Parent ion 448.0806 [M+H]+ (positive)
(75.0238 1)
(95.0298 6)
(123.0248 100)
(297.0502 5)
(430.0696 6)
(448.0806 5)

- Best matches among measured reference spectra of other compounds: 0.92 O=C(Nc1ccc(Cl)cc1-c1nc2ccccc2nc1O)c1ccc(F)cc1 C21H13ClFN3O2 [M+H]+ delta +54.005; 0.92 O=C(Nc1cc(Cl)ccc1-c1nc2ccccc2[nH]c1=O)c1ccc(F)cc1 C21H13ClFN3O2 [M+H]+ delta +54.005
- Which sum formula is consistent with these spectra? C20H18FN3O4S2
- Peak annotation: 430.0696 C20H17FN3O3S2+; 297.0502 C16H10FN2OS+; 123.0248 C7H4FO+; 95.0298 C6H4F+
- Report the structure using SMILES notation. O=C(Nc1nc(-c2ccc(S(=O)(=O)N3CCOCC3)cc2)cs1)c1ccccc1F
- Name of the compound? 2-fluoro-N-{4-[4-(morpholine-4-sulfonyl)phenyl]-1,3-thiazol-2-yl}benzamide
- Which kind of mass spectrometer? Bruker timsTOF Pro 2
- Energy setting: 40 eV
- CCS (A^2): 210.1
